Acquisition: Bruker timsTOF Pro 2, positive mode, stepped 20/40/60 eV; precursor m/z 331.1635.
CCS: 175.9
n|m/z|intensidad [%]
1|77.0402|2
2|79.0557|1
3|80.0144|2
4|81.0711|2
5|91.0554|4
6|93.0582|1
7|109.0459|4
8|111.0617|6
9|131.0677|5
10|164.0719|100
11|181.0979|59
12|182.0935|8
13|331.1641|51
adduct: [M+H]+
precursor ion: C16H22F3N2O2+
fragments: 181.0979 C9H13N2O2+, 164.0719 C9H10NO2+, 131.0677 C7H9F2+
formula: C16H21F3N2O2
groups: amide, trifluoromethyl
smiles: O=C(NC1CCCC(C(F)(F)F)C1)c1noc2c1CCCCC2
